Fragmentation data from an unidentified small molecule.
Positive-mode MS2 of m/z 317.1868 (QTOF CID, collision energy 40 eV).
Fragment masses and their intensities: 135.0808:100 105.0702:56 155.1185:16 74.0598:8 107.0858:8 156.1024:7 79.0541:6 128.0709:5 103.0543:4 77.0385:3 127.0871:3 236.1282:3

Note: [M+H]+ assumed; M = 317.1868 - 1.0073 = 316.1795 Da.
Considering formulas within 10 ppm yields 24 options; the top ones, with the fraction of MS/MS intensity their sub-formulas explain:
C15H25FN2O4 -1.0 ppm, 93%
C18H24N2O3 +2.6 ppm, 96%
C12H25N6O2P +5.9 ppm, 96%
C11H21FN8O2 +7.5 ppm, 96%
Equal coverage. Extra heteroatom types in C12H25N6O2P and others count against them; C18H24N2O3 stands (+2.6 ppm, RDBE 8).
Here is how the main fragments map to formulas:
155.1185 C8H15N2O+, loss of C10H10O2
135.0808 C9H11O+, loss of C9H14N2O2
127.0871 C6H11N2O+, loss of C12H14O2
107.0858 C8H11+, loss of C10H14N2O3
105.0702 C8H9+, loss of C10H16N2O3
103.0543 C8H7+, loss of C10H18N2O3
79.0541 C6H7+, loss of C12H18N2O3
77.0385 C6H5+, loss of C12H20N2O3; phenyl
Record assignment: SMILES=COc1ccc(C)cc1CC(=O)N1CC(NC(=O)C2CCC2)C1; formula=C18H24N2O3
